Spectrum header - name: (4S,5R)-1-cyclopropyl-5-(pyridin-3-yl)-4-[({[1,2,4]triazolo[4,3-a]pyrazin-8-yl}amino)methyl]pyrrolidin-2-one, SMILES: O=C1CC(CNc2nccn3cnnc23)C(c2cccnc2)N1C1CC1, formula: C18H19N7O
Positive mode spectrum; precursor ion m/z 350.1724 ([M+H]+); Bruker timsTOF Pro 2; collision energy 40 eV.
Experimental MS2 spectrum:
m/z (Th) | Relative %
:-: | :-:
148.0622 | 100
203.1182 | 25
118.0656 | 24
130.0655 | 23
121.0513 | 22
146.0603 | 18
119.0727 | 15
202.0723 | 9
265.1197 | 9
174.0775 | 9
158.0604 | 8
201.0650 | 6
136.0623 | 5
117.0577 | 4
Ion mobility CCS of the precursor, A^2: 182.6
